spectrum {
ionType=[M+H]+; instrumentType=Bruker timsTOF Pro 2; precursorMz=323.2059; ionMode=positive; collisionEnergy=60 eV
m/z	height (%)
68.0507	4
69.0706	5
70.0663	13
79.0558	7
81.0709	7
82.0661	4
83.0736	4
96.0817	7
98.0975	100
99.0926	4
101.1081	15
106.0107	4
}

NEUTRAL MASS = 322.1980
FORMULA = C14H25F3N4O
GROUPS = tertiary amine, urea, piperidine, piperazine, trifluoromethyl
NAME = 3-methyl-4-(4-methylpiperazin-1-yl)-N-(2,2,2-trifluoroethyl)piperidine-1-carboxamide
SMILES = CC1CN(C(=O)NCC(F)(F)F)CCC1N1CCN(C)CC1
